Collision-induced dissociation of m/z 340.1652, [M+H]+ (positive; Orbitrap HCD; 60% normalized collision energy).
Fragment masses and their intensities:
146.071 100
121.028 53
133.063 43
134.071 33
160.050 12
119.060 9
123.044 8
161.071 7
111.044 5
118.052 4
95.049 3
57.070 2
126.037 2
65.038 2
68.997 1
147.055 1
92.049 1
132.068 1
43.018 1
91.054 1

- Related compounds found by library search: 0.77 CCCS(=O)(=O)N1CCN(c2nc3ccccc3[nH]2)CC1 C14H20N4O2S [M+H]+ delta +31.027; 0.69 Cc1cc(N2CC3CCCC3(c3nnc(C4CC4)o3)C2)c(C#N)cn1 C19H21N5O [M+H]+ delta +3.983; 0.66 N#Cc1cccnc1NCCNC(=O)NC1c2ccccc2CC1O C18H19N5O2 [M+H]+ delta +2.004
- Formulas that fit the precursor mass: C19H21N3O3 (-1.1 ppm), C14H21F4N3O2 (+2.8 ppm), C12H18FN9O2 (+3.5 ppm); 22 CHNOPSFCl formulas within 5 ppm
- Formula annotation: C19H21N3O3
- Any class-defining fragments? 57.070 = butyl cation
- Rings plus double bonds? 11
- Candidate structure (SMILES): CCCCOc1cccc(OCC(=O)Nc2nc3ccccc3[nH]2)c1
